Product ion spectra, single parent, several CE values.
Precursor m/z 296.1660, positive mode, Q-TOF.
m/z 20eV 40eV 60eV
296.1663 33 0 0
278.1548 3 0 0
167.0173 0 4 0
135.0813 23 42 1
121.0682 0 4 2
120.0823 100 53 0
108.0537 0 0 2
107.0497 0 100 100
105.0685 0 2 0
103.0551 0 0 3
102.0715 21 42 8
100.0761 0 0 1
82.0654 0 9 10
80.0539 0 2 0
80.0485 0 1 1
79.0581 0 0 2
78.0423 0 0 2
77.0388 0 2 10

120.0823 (C5H11FNO+) dominates at low energy and 107.0497 (C7H7O+) at high energy.
1. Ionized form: [M+H]+
2. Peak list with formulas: 120.0823 C5H11FNO+, 107.0497 C7H7O+, 102.0715 C5H9FN+, 82.0654 C5H8N+, 77.0388 C6H5+
3. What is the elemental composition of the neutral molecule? C16H22FNO3
4. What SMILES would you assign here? CCOc1ccc(CCC(=O)N2CC(F)CC2CO)cc1
5. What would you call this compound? 3-(4-ethoxyphenyl)-1-[(2S,4S)-4-fluoro-2-(hydroxymethyl)pyrrolidin-1-yl]propan-1-one
